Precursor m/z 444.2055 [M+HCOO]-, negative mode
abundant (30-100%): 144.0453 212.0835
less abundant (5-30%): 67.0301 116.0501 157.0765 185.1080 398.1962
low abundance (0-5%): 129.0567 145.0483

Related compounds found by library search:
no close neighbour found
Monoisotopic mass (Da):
399.2059
Empirical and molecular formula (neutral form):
C24H25N5O
Propose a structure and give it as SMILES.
O=C(NCc1cccc(Cn2ccnc2)c1)N1CCCn2c(cc3ccccc32)C1
Annotated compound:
N-({3-[(1H-imidazol-1-yl)methyl]phenyl}methyl)-1H,2H,3H,4H,5H-[1,4]diazepino[1,2-a]indole-2-carboxamide
Which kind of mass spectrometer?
Bruker timsTOF Pro 2
Energy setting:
40 eV
Collision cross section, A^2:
205.0
